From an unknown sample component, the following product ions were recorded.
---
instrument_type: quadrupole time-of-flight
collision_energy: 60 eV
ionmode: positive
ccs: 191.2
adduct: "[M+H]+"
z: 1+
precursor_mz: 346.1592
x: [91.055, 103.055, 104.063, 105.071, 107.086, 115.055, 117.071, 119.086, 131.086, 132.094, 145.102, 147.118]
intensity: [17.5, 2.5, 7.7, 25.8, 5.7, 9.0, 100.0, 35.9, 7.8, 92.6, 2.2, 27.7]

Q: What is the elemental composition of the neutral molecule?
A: C18H23N3O2S
Q: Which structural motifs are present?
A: lactam; thioether; benzene ring
Q: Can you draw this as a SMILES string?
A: C1CCN(Cc2nnc(SCc3ccc(C(C)(C)C)cc3)o2)C1=O
Q: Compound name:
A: 1-[(5-{[(4-tert-butylphenyl)methyl]sulfanyl}-1,3,4-oxadiazol-2-yl)methyl]pyrrolidin-2-one
